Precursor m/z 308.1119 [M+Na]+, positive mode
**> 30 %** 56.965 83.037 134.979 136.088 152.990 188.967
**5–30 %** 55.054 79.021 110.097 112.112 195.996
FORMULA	C14H15N5O2
GROUPS	methoxy, pyridine
SMILES	COCC1(Cc2nc(-c3cccn4ncnc34)no2)CC1
INSTRUMENT	Orbitrap ID-X
COLLISION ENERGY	60% (normalized)
